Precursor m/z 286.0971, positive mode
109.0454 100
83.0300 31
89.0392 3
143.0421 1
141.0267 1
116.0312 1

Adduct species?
[M+H]+
Empirical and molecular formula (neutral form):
C13H11F4N3
Groups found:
benzene ring; pyrimidine; trifluoromethyl; aryl fluoride
Structure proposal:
Cc1cc(C(F)(F)F)nc(NCc2ccc(F)cc2)n1
Which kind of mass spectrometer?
Bruker timsTOF Pro 2
Which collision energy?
60 eV
Collision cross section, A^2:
156.9
